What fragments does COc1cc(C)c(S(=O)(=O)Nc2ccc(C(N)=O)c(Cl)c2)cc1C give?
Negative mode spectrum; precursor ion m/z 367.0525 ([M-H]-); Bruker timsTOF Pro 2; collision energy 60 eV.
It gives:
Peak m/z|relative abundance|ion
169.067|100|
135.045|54|
208.076|46|
209.084|29|
166.010|26|
107.051|14|
119.050|11|C8H7O-
136.052|10|
125.006|10|
169.016|10|C7H6ClN2O-
138.013|9|C7H5ClN-
120.058|9|
251.084|8|
180.081|6|
166.014|4|
Collision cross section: 185.2
